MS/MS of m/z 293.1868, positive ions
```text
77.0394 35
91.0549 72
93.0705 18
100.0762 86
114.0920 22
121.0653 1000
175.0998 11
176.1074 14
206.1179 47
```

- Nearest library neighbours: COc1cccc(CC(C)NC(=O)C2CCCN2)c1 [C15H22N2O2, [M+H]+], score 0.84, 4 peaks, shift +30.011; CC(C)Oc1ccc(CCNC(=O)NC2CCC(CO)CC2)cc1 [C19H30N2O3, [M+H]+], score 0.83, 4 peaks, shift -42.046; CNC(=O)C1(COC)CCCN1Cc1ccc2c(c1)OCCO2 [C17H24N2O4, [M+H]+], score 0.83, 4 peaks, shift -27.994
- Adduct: [M+H]+
- Formula: C16H24N2O3
- In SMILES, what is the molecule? COC(C(=O)N(C)CCN1CCOCC1)c1ccccc1
- Instrument: Bruker timsTOF Pro 2
- CE: 40 eV
- Collision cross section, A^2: 167.0
